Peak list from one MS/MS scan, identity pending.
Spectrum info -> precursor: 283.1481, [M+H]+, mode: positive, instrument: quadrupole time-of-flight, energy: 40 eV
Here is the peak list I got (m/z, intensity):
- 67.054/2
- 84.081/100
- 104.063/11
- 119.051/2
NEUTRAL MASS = 282.1402
FORMULA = C14H22N2O2S
RDBE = 5
SMILES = CS(=O)(=O)Cc1ccc(CNC2CCCNC2)cc1
